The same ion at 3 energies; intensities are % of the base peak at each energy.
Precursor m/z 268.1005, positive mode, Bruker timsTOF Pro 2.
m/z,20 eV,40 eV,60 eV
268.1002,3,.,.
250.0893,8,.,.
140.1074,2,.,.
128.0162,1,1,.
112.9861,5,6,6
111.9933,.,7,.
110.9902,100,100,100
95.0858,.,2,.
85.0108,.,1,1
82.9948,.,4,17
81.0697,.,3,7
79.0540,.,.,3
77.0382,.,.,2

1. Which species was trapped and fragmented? [M+H]+
2. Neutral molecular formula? C13H17NO3S
3. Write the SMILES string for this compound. C1CCC(CC(=O)O)C(NC(=O)c2cccs2)C1
